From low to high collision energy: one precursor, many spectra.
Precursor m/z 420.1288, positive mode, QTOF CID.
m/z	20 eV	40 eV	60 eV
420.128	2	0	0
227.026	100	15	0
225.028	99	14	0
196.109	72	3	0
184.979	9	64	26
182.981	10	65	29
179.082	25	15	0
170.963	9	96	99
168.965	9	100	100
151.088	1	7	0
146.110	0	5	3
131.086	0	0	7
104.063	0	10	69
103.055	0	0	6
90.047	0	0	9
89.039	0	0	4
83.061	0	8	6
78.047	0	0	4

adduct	[M+H]+
fragments	225.028 C11H14Br+, 196.109 C9H14N3O2+, 182.981 C8H8Br+, 179.082 C9H11N2O2+
formula	C20H26BrN3O2
smiles	CC(C)C(C)(NC(=O)CCCc1nc(C2CC2)no1)c1ccc(Br)cc1
name	N-[2-(4-bromophenyl)-3-methylbutan-2-yl]-4-(3-cyclopropyl-1,2,4-oxadiazol-5-yl)butanamide
